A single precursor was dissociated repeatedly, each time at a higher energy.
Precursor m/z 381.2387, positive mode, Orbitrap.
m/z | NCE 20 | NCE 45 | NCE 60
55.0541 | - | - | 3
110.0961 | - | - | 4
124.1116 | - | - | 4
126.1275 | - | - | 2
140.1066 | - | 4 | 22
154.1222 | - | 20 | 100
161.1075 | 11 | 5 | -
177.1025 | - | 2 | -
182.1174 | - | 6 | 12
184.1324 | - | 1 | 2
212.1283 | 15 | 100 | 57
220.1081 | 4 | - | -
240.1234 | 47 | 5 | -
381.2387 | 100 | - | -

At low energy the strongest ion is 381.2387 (C20H33N2O5+), but at high energy 154.1222 (C9H16NO+) outgrows it.
{"adduct": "[M+H]+", "fragments": "240.1234 C12H18NO4+, 212.1283 C11H18NO3+, 182.1174 C10H16NO2+, 154.1222 C9H16NO+, 140.1066 C8H14NO+", "formula": "C20H32N2O5", "smiles": "CC1(C)CN(C(=O)COCC(=O)N2CC(C)(C)C3COCC32)C2COCC21"}
